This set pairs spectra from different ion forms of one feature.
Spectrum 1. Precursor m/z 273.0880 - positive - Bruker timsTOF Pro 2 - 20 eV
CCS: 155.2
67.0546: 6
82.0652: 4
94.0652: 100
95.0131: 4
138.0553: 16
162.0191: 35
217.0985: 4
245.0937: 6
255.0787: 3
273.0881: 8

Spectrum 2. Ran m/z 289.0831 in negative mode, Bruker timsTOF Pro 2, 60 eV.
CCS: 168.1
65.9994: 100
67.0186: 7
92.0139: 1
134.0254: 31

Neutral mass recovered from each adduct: 290.0913 from 273.0880 as [M+H-H2O]+; 290.0904 from 289.0831 as [M-H]-.
Candidate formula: C14H14N2O5. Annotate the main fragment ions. from the [M-H]- precursor, 134.0254 C7H4NO2-; 67.0186 C4H3O-; 65.9994 C3NO-. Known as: 1-[5-(furan-2-yl)-1,2-oxazole-3-carbonyl]piperidine-3-carboxylic acid. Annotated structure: O=C(O)C1CCCN(C(=O)c2cc(-c3ccco3)on2)C1.
